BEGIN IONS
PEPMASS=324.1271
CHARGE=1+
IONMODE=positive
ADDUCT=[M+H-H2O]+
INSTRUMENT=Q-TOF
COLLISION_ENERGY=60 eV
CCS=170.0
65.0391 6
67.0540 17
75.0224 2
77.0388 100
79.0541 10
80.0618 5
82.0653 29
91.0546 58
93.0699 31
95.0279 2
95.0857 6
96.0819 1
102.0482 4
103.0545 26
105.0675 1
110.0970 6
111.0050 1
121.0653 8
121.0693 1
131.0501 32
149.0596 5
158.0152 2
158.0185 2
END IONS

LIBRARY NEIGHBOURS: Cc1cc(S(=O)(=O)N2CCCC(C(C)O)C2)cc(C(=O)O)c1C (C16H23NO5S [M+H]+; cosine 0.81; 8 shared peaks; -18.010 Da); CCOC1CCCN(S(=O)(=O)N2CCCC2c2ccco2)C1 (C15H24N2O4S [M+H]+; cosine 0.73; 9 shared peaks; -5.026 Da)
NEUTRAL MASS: 341.1297
CANDIDATE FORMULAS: C16H23NO5S (+2.0 ppm), C10H21F5N3O2P (+3.6 ppm), C10H24N5O4PS (+5.1 ppm), C14H17F6N3 (-6.7 ppm); 53 CHNOPSFCl formulas within 10 ppm
FORMULA: C16H23NO5S
DIAGNOSTIC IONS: 77.0388 = phenyl
SMILES: Cc1ccc(S(=O)(=O)NCCCC2(O)CCC2)c(C)c1C(=O)O
NAME: 3-{[3-(1-hydroxycyclobutyl)propyl]sulfamoyl}-2,6-dimethylbenzoic acid
